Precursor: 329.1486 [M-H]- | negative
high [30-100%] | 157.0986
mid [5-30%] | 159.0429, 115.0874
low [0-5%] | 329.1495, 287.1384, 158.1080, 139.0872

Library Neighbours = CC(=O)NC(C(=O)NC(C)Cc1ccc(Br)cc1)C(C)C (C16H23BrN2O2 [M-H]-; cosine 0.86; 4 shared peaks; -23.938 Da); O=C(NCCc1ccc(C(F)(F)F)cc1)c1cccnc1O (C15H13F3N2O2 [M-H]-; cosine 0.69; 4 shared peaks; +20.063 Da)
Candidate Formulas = C17H25F2O2P (-0.4 ppm), C16H21F3N2O2 (+1.1 ppm), C9H24FN6O4P (-6.6 ppm), C22H19FN2 (+8.0 ppm), C14H29ClFO3P (+9.7 ppm); 47 CHNOPSFCl formulas within 10 ppm
Formula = C16H21F3N2O2
Smiles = CC(=O)NC(C(=O)NCCc1ccc(C(F)(F)F)cc1)C(C)C
Instrument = Bruker timsTOF Pro 2
Collision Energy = 20 eV
Ccs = 178.8
